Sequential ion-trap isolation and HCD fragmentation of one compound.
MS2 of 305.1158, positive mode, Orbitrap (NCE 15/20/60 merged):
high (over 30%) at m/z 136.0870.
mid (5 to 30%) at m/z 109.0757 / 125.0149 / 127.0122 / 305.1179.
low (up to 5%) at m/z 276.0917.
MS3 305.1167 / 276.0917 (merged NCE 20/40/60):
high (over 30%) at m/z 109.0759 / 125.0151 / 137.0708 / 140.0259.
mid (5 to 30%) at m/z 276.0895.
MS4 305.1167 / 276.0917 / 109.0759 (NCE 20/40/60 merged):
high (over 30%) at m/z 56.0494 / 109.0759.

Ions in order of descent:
C15H18ClN4O+, minus CH3N gives C14H15ClN3O+, minus C8H6ClNO gives C6H9N2+
adduct: [M+H]+
formula: C15H17ClN4O
smiles: Cn1ncc2c1CCNC2C(=O)NCc1ccc(Cl)cc1
name: N-[(4-chlorophenyl)methyl]-1-methyl-1H,4H,5H,6H,7H-pyrazolo[4,3-c]pyridine-4-carboxamide
